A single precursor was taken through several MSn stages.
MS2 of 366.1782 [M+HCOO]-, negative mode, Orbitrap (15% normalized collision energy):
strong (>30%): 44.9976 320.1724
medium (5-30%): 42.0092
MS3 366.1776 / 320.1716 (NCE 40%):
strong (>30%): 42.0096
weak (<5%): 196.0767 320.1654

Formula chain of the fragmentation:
C16H24N5O5-, minus CH2O2 gives C15H22N5O3-
- Formula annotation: C15H23N5O3
- Propose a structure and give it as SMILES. CCCCn1nnnc1NCc1ccc(OC)c(OC)c1OC
